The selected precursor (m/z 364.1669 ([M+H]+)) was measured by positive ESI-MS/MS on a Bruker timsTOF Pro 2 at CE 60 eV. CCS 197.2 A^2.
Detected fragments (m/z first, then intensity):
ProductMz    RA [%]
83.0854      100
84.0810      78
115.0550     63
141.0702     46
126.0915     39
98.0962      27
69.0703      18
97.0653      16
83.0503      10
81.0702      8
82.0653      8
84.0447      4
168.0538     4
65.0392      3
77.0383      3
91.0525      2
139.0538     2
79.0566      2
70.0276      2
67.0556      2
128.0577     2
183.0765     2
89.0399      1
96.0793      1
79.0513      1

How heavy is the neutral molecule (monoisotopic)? 363.1583. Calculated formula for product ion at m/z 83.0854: C6H11+. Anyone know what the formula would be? C21H21N3O3. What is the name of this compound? 4-methyl-1-[3-(3-phenoxyphenyl)-1,2,4-oxadiazole-5-carbonyl]piperidine. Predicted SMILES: CC1CCN(C(=O)c2nc(-c3cccc(Oc4ccccc4)c3)no2)CC1.
